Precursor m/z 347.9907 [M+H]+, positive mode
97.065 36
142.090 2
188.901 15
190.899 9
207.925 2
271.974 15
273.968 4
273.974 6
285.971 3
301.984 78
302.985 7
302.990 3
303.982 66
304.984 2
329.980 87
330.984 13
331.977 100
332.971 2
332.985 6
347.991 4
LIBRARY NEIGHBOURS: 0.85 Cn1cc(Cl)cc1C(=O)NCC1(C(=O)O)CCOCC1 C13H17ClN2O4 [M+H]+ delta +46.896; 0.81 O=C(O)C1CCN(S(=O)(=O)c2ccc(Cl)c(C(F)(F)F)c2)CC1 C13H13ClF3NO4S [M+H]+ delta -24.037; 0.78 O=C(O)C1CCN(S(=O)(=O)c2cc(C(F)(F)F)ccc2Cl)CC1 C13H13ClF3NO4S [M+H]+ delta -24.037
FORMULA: C12H14BrNO4S
SMILES: O=C(NCC1(C(=O)O)CCOCC1)c1csc(Br)c1
INSTRUMENT: Bruker timsTOF Pro 2
COLLISION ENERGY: 20 eV
CCS: 168.5
